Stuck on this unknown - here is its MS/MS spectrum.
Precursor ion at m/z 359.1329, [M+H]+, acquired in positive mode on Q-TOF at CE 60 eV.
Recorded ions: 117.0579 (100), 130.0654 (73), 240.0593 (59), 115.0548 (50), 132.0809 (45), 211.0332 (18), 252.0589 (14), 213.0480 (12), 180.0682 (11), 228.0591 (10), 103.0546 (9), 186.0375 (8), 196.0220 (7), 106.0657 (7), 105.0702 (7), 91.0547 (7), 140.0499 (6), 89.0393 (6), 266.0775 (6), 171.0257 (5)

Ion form [M+H]+; neutral M computed as 359.1329 - 1.0073 = 358.1256.
The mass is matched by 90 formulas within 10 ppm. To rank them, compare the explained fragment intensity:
C10H15FN10O4 -1.5 ppm, 100%
C13H14N10O3 +1.6 ppm, 100%
C18H19FN4OS -2.1 ppm, 100%
C11H16F2N10S +2.2 ppm, 99%
C21H18N4S +1.1 ppm, 98%
Both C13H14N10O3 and C21H18N4S rationalize the MS/MS pattern to the same extent, and the correct formula is C21H18N4S (+1.1 ppm, RDBE 15).
My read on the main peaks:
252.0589 C14H10N3S+, loss of C7H9N
240.0593 C13H10N3S+, loss of C8H9N
211.0332 C12H7N2S+, loss of C9H12N2
132.0809 C9H10N+, loss of C12H9N3S
130.0654 C9H8N+, loss of C12H11N3S
117.0579 C8H7N+, loss of C13H12N3S
115.0548 C9H7+, loss of C12H12N4S
Match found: C21H18N4S / C1CCC(c2cccnc2)N1c1ncnc2scc(-c3ccccc3)c12
